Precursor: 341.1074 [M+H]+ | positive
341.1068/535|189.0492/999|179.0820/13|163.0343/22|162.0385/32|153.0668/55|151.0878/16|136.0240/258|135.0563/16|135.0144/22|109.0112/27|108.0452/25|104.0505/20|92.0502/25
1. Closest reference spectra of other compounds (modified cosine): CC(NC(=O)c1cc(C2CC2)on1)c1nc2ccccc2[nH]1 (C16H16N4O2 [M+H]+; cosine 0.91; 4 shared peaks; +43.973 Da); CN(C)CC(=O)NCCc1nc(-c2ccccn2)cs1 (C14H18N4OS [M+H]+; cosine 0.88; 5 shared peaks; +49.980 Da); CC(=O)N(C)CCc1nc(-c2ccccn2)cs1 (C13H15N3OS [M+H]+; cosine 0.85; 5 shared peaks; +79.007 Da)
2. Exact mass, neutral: 340.0994
3. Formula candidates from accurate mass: C17H16N4O2S (+2.1 ppm), C14H20ClF3N2S (+3.9 ppm), C18H17N2O3P (+7.2 ppm), C13H19ClF6O (-8.1 ppm), C12H14F2N8S (-8.5 ppm); 89 CHNOPSFCl formulas within 10 ppm
4. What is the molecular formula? C17H16N4O2S
5. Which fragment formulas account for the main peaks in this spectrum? 189.0492 C10H9N2S+; 153.0668 C7H9N2O2+
6. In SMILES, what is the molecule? c1(O)cc(C(=O)NC(C)c2nc(-c3cccnc3)cs2)cc(C)n1
7. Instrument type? Bruker timsTOF Pro 2
8. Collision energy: stepped 20/40/60 eV
9. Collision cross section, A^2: 175.6
